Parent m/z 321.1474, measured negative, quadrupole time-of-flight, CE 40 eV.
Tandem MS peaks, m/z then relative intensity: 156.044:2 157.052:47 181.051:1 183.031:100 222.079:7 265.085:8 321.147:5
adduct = [M-H]-
formula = C17H18N6O
name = 1-(butan-2-yl)-N-(5-cyano-1H-1,3-benzodiazol-2-yl)-5-methyl-1H-pyrazole-3-carboxamide
smiles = CCC(C)n1nc(C(=O)Nc2nc3cc(C#N)ccc3[nH]2)cc1C
